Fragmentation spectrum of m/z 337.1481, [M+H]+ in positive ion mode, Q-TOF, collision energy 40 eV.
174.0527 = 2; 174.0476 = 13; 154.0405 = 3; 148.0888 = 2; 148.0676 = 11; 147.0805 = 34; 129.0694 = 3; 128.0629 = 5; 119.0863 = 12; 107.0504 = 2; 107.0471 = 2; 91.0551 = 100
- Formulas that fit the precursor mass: C13H19F3N4O3 (-0.3 ppm), C16H18F2N4O2 (+3.1 ppm), C21H18F2N2 (-8.9 ppm); 52 CHNOPSFCl formulas within 10 ppm
- Deduce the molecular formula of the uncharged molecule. C16H18F2N4O2
- Which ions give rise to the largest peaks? 174.0476 C6H6F2N3O+, 148.0676 C5H8F2N3+, 147.0805 C10H11O+
- Structure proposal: C(=O)(Nc1ccn(CC(F)F)n1)NC(C)C1COc2ccccc21
